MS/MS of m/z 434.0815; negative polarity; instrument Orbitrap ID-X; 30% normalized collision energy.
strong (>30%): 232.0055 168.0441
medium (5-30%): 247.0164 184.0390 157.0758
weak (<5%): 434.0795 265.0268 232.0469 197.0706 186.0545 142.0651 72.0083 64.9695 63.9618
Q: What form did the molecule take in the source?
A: [M-H]-
Q: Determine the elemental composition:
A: C22H17N3O5S
Q: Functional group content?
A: carboxylic acid; lactam; sulfonamide; benzene ring; indole
Q: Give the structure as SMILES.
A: O=C1Nc2ccc(S(=O)(=O)NC(Cc3c[nH]c4ccccc34)C(=O)O)c3cccc1c23
